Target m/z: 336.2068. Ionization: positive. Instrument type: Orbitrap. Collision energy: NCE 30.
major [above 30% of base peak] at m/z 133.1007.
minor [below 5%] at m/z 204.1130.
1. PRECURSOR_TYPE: [M+H]+
2. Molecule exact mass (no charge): 335.1998
3. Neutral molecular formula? C21H25N3O
4. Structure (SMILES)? CC(=O)NCCc1nc2ccccc2n1Cc1c(C)cc(C)cc1C
